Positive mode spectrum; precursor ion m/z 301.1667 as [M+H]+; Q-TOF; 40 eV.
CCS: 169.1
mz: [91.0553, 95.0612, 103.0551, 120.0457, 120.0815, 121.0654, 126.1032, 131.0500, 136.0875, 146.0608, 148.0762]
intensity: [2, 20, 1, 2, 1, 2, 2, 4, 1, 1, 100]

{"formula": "C16H20N4O2", "groups": "amide; secondary amine; benzene ring; pyrazole", "smiles": "CN(Cc1ccn(C)n1)C(=O)C1NCCOc2ccccc21"}
